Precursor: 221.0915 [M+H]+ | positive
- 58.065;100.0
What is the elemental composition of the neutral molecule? C11H12N2O3. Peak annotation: 58.065 C3H8N+. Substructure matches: carboxylic acid; urea; benzene ring. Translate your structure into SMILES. O=C(Nc1ccc(C(=O)O)cc1)NC1CC1. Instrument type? Orbitrap ID-X. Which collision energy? 15% (normalized).
